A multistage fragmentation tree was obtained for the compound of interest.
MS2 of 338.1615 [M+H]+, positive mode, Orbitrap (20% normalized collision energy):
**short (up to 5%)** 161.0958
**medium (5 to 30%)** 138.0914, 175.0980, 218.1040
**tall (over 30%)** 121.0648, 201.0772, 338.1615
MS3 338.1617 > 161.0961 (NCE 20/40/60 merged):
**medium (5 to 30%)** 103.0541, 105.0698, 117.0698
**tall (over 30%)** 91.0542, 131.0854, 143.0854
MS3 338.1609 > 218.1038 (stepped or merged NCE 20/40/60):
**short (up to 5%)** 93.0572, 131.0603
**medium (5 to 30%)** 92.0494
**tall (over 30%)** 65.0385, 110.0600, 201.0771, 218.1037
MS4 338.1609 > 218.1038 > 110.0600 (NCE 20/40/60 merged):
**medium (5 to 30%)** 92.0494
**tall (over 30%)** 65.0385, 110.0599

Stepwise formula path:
C18H20N5O2+ -(C8H8O)-> C10H12N5O+
Question: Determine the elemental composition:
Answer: C18H19N5O2
Question: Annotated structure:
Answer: O=C(NCCc1ccc(O)cc1)Nc1ccn(Cc2ccccn2)n1
